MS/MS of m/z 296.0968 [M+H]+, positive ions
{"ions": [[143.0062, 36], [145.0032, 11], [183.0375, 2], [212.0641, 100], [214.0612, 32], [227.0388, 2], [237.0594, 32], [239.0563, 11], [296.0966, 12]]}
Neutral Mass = 295.0888
Candidate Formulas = C14H15ClFN3O (+2.6 ppm), C12H14FN5OS (-2.7 ppm), C8H18N5O3PS (+9.2 ppm); 36 CHNOPSFCl formulas within 10 ppm
Formula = C14H15ClFN3O
Precursor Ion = C14H16ClFN3O+
Fragments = 212.0641 C11H12ClFN+, 143.0062 C7H5ClF+
Groups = tertiary amine, benzene ring, aryl fluoride, aryl chloride
Smiles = Cc1nnc(CN(Cc2c(F)cccc2Cl)C2CC2)o1
Instrument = Bruker timsTOF Pro 2
Collision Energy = 20 eV
Ccs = 161.3
